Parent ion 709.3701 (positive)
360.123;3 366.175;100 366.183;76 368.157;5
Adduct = [2M+Na]+
Formula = C19H25N3O3
Instrument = Bruker timsTOF Pro 2
Collision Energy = 40 eV
Ccs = 250.8
